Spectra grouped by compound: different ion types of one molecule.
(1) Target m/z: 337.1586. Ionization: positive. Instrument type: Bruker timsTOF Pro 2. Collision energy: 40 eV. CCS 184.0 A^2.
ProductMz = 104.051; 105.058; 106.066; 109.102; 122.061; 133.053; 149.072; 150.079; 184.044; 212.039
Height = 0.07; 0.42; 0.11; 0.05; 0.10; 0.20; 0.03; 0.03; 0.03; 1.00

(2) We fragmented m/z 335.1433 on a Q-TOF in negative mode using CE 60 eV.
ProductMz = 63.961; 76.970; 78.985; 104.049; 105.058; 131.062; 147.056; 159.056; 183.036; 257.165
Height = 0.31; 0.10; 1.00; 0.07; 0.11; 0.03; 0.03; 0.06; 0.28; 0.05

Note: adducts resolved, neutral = 336.1513 from 337.1586 as [M+H]+, 336.1506 from 335.1433 as [M-H]-.
1. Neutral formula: C17H24N2O3S
2. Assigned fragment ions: from the [M+H]+ precursor, 212.039 C9H10NO3S+, 133.053 C8H7NO+, 122.061 C7H8NO+, 106.066 C7H8N+, 105.058 C7H7N+
3. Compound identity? 3-methanesulfonamido-4-methyl-N-{spiro[2.5]octan-1-yl}benzamide
4. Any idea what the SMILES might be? Cc1ccc(C(=O)NC2CC23CCCCC3)cc1NS(C)(=O)=O
